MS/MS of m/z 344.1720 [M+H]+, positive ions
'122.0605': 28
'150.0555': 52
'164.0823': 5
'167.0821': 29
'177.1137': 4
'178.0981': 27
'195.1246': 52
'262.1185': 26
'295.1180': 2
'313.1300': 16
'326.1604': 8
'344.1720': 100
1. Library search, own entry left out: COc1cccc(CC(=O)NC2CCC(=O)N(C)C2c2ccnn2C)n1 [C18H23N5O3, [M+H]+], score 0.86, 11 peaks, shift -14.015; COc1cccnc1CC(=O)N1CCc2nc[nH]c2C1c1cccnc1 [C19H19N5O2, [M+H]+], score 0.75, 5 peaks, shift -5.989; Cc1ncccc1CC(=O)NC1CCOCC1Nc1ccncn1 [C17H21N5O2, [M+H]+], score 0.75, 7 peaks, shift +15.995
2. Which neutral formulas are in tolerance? C17H21N5O3 (+0.8 ppm), C13H26FNO8 (+1.4 ppm), C10H27ClN7O2P (-1.5 ppm), C10H26N5O6P (+7.7 ppm), C14H25N5O3S (-9.0 ppm); 42 CHNOPSFCl formulas within 10 ppm
3. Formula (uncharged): C17H21N5O3
4. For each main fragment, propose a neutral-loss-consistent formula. 195.1246 C9H15N4O+, 178.0981 C9H12N3O+, 167.0821 C8H11N2O2+, 150.0555 C8H8NO2+, 122.0605 C7H8NO+
5. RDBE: 10
6. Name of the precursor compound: 2-(6-methoxypyridin-2-yl)-N-[(2R,3R)-1-methyl-2-(1-methyl-1H-pyrazol-5-yl)-5-oxopyrrolidin-3-yl]acetamide
7. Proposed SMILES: c1(CC(=O)NC2CC(=O)N(C)C2c2ccnn2C)cccc(OC)n1
8. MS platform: Bruker timsTOF Pro 2
9. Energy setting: 20 eV
10. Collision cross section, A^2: 181.0
